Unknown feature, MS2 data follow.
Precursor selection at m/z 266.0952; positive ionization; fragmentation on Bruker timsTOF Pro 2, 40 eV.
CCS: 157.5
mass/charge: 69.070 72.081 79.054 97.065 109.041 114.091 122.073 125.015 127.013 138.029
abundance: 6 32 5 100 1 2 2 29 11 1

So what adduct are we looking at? [M+H-H2O]+
From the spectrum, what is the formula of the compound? C14H18ClNO3
Connectivity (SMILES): CCC(C)(CC(=O)O)NC(=O)Cc1cccc(Cl)c1
